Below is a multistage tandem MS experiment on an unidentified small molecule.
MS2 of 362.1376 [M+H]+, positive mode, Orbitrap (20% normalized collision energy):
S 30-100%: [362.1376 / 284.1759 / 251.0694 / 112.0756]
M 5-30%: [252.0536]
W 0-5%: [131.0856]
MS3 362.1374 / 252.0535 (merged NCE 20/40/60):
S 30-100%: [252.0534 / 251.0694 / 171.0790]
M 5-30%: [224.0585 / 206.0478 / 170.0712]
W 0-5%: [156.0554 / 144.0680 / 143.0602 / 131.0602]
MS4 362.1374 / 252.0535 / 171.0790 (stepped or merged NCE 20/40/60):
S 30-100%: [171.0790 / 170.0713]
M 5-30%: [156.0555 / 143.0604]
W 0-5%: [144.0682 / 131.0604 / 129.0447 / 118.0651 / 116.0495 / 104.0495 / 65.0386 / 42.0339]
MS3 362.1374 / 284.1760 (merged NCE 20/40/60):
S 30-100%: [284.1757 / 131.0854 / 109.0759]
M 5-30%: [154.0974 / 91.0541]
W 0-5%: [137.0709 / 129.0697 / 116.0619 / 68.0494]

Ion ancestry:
C17H21ClN5O2+, minus C6H10N2 gives C11H11ClN3O2+, minus CH2ClO2 gives C10H9N3+
{"formula": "C17H20ClN5O2", "smiles": "Cc1cc(C)n(-c2ccc(Cl)c(C(=O)NC3CCN(C)C(=O)C3)n2)n1", "name": "3-chloro-6-(3,5-dimethyl-1H-pyrazol-1-yl)-N-(1-methyl-2-oxopiperidin-4-yl)pyridine-2-carboxamide"}
